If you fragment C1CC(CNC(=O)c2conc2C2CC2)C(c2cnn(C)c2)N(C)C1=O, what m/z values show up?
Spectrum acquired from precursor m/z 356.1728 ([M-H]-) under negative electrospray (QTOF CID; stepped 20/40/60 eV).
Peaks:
# LARGE, 30-100%
188.1191, 245.1412, 289.1309
# MEDIUM, 5-30%
172.0874, 356.1730
# SMALL, 0-5%
72.0462, 81.0454, 108.0454, 160.0867, 247.1215
Ion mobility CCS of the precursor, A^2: 188.4
